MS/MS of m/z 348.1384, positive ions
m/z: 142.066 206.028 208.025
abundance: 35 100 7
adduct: [M+H]+
formula: C17H21N3O3S
groups: amide, sulfonamide, benzene ring, pyridine, piperidine
smiles: CNC(=O)C1CCCCN1S(=O)(=O)Cc1cccc2cccnc12
instrument: Bruker timsTOF Pro 2
collision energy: 20 eV
ccs: 171.4
